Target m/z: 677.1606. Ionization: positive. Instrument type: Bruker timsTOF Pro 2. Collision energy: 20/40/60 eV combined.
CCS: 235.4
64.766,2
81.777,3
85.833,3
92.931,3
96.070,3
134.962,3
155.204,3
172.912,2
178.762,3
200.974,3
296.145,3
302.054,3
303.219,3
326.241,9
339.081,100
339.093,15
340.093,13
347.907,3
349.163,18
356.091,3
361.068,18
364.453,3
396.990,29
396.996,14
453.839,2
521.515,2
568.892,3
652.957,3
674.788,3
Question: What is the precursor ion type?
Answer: [2M+H]+
Question: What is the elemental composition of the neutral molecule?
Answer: C15H18N2O3S2
Question: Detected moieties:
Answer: amide; sulfonamide; benzene ring; piperidine; thiophene
Question: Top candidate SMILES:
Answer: NS(=O)(=O)C1CCCN(C(=O)Cc2csc3ccccc23)C1
